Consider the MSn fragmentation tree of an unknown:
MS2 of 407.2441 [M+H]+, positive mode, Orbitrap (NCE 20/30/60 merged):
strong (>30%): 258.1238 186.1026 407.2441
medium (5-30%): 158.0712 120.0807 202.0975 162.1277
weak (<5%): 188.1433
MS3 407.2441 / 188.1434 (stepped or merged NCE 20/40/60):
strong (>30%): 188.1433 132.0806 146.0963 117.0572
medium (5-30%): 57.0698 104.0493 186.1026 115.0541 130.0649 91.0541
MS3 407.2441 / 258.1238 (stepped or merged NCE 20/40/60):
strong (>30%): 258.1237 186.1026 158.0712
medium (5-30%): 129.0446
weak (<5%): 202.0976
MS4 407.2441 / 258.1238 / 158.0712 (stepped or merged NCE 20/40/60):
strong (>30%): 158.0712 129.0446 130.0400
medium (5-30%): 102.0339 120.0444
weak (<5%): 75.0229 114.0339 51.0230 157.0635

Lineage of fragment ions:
C24H31N4O2+, minus C11H13N3O2 gives C13H18N+
C24H31N4O2+, minus C10H15N gives C14H16N3O2+, minus C5H8O2 gives C9H8N3+
- What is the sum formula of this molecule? C24H30N4O2
- Report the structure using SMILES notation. CCCCN(CCCNc1nc(C(=O)OCC)nc2ccccc12)c1ccccc1
- Title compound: ethyl 4-({3-[butyl(phenyl)amino]propyl}amino)quinazoline-2-carboxylate
